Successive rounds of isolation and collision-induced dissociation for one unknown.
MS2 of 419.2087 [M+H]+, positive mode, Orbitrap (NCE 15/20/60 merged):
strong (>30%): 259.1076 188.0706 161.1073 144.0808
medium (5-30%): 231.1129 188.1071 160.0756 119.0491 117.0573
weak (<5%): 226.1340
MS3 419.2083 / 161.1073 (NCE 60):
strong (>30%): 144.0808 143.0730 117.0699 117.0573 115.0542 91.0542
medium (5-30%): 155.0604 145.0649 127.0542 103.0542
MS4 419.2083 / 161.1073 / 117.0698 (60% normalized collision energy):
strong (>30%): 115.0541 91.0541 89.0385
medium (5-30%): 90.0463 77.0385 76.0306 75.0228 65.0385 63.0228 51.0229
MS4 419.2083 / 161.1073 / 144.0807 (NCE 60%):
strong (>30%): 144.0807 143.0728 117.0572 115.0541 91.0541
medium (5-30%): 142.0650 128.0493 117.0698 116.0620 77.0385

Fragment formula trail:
C24H27N4O3+, minus C14H14N2O3 gives C10H13N2+, minus CH4N2 gives C9H9+
C24H27N4O3+, minus C14H14N2O3 gives C10H13N2+, minus H3N gives C10H10N+
{"formula": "C24H26N4O3", "smiles": "COc1ccc2c(c1)cc(C(=O)NC(C)C(=O)NCCc1c[nH]c3ccccc13)n2C"}
